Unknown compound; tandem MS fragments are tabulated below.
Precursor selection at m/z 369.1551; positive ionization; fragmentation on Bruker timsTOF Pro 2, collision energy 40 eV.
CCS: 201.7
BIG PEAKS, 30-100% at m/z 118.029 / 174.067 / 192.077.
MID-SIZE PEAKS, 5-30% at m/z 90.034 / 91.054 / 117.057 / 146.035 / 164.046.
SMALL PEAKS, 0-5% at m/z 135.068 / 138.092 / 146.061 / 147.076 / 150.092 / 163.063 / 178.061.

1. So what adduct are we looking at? [M+H]+
2. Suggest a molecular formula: C19H20N4O4
3. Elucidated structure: CCn1nnc2cc(C(=O)OCC(=O)Nc3cc(C)ccc3OC)ccc21
4. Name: [(2-methoxy-5-methylphenyl)carbamoyl]methyl 1-ethyl-1H-1,2,3-benzotriazole-5-carboxylate
